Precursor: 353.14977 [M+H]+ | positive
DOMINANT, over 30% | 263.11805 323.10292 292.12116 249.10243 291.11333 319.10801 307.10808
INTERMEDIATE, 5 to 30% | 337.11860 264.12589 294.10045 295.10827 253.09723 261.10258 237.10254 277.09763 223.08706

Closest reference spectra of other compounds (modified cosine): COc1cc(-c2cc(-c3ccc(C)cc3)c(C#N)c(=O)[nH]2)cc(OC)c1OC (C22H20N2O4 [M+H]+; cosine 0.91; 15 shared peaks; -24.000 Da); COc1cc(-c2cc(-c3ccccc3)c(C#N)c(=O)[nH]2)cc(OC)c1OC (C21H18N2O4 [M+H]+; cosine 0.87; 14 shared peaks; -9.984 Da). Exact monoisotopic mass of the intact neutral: 352.1423. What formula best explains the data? C20H20N2O4. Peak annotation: 323.10292 C18H15N2O4+, 319.10801 C19H15N2O3+, 292.12116 C18H16N2O2+, 291.11333 C18H15N2O2+, 263.11805 C17H15N2O+. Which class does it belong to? Phenylpyridines. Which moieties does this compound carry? phenol; methoxy; benzene ring; pyridine. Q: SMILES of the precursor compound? COc1cc(-c2cc(-c3cccc(O)c3)cnc2N)cc(OC)c1OC. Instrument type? Orbitrap ID-X. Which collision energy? NCE 60%.
